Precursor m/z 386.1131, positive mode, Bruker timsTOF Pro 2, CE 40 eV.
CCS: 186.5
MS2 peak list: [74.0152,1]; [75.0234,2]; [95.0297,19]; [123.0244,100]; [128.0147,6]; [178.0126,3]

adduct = [M+H]+
formula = C17H15F4N3O3
fragments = 123.0244 C7H4FO+, 95.0297 C6H4F+
groups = amide, benzene ring, piperazine, trifluoromethyl, aryl fluoride
smiles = Cc1noc(C(F)(F)F)c1C(=O)N1CCN(C(=O)c2ccc(F)cc2)CC1
